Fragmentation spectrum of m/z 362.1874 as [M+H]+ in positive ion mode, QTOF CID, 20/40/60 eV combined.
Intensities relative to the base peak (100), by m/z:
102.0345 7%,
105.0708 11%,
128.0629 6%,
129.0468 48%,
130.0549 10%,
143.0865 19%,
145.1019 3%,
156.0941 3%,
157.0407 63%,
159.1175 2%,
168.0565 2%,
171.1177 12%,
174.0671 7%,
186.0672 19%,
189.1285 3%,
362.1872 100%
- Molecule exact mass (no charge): 361.1790
- What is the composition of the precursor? C22H24N3O2+
- What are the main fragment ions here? 186.0672 C10H8N3O+; 157.0407 C9H5N2O+; 129.0468 C8H5N2+
- Formula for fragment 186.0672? C10H8N3O+
- What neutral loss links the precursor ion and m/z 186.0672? C12H16O
- From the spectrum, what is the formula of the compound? C22H23N3O2
- What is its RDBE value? 13
- Groups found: amide; benzene ring; pyridine
- SMILES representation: Cc1ccc(C2OCCCC2CNC(=O)c2ccnc3ccncc23)cc1
